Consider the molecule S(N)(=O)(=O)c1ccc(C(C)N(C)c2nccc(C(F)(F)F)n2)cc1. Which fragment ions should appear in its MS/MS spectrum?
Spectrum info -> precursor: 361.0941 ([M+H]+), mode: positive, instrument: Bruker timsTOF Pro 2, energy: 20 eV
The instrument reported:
178.0596, 999 C6H7F3N3+
184.0438, 153 C8H10NO2S+
361.0945, 467 C14H16F3N4O2S+
Ion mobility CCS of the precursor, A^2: 181.0
